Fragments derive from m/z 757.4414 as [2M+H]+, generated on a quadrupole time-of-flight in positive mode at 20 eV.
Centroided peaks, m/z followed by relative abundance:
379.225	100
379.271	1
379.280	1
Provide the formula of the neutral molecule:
C21H26N6O
